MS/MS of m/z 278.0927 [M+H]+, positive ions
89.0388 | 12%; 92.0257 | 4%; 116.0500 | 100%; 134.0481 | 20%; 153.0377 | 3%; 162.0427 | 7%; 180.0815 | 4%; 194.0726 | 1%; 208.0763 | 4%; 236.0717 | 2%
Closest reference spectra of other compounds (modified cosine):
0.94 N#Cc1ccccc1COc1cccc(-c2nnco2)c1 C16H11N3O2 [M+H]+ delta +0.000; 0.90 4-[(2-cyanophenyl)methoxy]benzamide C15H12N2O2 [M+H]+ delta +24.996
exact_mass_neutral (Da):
277.0851
What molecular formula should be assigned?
C16H11N3O2
Q: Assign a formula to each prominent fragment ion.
134.0481 C7H6N2O+, 116.0500 C8H6N+, 89.0388 C7H5+
Inferred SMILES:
N#Cc1ccccc1COc1ccc(-c2nnco2)cc1
Identify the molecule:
2-{[4-(1,3,4-oxadiazol-2-yl)phenoxy]methyl}benzonitrile
Instrument:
Bruker timsTOF Pro 2
CE:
40 eV
Collision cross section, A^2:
167.2
